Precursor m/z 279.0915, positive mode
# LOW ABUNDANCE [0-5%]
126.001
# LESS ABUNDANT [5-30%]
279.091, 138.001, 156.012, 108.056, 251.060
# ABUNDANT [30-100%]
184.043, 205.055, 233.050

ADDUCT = [M+H]+
NEUTRAL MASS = 278.0837
CANDIDATE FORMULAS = C12H14N4O2S (+1.7 ppm), C9H15FN4O3S (-2.4 ppm), C11H19Cl2F3 (+9.5 ppm); 35 CHNOPSFCl formulas within 10 ppm
FORMULA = C12H14N4O2S
FRAGMENTS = 233.050 C10H9N4OS+; 205.055 C9H9N4S+; 184.043 C8H10NO2S+; 156.012 C6H6NO2S+; 138.001 C6H4NOS+
GROUPS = ester; thiazole
SMILES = C(Nc1cnccn1)c1nc(C(=O)OCC)c(C)s1
INSTRUMENT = Bruker timsTOF Pro 2
COLLISION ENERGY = 20 eV
CCS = 161.1
